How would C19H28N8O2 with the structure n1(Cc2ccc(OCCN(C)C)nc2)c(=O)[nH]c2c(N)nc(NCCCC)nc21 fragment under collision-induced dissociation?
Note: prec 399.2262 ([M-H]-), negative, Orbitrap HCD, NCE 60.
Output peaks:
mz <- c(66.0094, 93.0202, 97.0770, 119.0248, 120.0313, 122.0230, 123.0307, 148.0500, 163.0369, 164.0448, 177.0525, 205.1198, 220.1070, 221.1148, 270.0733)
intensity <- c(9, 14, 7, 12, 12, 100, 11, 11, 48, 18, 18, 22, 42, 13, 30)
label <- c(NA, NA, NA, NA, "C4H2N5-", NA, NA, "C5H4N6-", "C5H3N6O-", "C5H4N6O-", "C6H5N6O-", "C9H13N6-", "C9H12N6O-", "C9H13N6O-", "C11H8N7O2-")
